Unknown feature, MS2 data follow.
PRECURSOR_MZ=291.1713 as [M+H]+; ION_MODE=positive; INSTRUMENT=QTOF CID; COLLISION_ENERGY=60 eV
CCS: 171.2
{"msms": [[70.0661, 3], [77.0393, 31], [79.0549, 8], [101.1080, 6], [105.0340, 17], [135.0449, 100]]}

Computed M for [M+H]+: 291.1713 - 1.0073 = 290.1640
Within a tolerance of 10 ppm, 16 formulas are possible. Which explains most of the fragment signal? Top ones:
C9H22N8OS +1.0 ppm, 90%
C16H22N2O3 +3.4 ppm, 100%
C11H23ClN6O +6.3 ppm, 71%
C11H20F2N6O -9.1 ppm, 90%
C16H22N2O3 (+3.4 ppm, RDBE 7) gives the best fit to the product ions.
Top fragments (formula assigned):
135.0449 C8H7O2+, loss of C8H16N2O; methylenedioxybenzyl or methoxybenzoyl
105.0340 C7H5O+, loss of C9H18N2O2
101.1080 C5H13N2+, loss of C11H10O3
79.0549 C6H7+, loss of C10H16N2O3
77.0393 C6H5+, loss of C10H18N2O3; phenyl
70.0661 C4H8N+, loss of C12H15NO3; pyrrolinium (proline/pyrrolidine immonium)
Substructures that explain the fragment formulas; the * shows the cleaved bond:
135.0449 *Cc1ccc2c(c1)OCO2
101.1080 *CN(*)C1CCNC1
70.0661 *C1CCNC1
These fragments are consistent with 2-(1,3-dioxaindan-5-yl)-N-propyl-N-(pyrrolidin-3-yl)acetamide, C16H22N2O3 (CCCN(C(=O)Cc1ccc2c(c1)OCO2)C1CCNC1).
